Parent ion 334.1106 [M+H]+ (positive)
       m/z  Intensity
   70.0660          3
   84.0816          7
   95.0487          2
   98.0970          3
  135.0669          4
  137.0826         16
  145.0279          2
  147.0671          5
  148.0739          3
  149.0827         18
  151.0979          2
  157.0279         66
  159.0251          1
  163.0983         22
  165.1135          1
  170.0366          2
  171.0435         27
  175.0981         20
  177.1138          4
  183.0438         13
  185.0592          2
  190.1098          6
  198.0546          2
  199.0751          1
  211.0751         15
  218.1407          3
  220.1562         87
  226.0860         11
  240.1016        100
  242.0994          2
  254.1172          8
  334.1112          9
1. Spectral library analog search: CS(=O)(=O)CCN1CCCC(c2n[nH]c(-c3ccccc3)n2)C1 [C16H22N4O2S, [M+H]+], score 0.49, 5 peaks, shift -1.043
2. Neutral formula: C12H20ClN5O2S
3. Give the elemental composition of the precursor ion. C12H21ClN5O2S+
4. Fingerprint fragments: 84.0816 = tetrahydropyridinium (piperidine type)
5. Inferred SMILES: CCN(C1CCN(c2ncnc(N)c2Cl)CC1)S(C)(=O)=O
6. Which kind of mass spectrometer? Bruker timsTOF Pro 2
7. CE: 40 eV
8. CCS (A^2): 176.2
